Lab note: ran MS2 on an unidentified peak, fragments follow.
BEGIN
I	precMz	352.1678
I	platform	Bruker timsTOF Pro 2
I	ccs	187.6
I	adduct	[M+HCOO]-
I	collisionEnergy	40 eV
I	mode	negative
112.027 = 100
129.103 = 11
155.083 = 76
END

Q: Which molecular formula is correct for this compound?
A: C16H22FN3O2
Q: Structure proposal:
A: CNC(=O)C(NC(=O)NC1CC1c1ccc(F)cc1)C(C)C
